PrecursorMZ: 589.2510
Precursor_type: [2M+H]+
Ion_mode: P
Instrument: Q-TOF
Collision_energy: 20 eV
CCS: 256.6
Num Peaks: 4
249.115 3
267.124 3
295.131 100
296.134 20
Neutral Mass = 294.1229
Formula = C15H14N6O
Fragments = 295.131 C15H15N6O+
Smiles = Cc1cccc(C(=O)Nc2cccc(-n3nnnc3C)c2)n1
